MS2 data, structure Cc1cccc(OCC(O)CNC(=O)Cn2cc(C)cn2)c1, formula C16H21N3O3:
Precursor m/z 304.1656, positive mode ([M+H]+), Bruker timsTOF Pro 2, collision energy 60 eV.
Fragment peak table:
Product m/z, height
65.039, 50
68.050, 77
77.039, 130
83.061, 61
91.055, 578
93.070, 50
95.061, 999
103.054, 109
104.062, 101
115.054, 89
117.070, 139
119.086, 109
131.050, 78
132.057, 81
CCS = 171.1
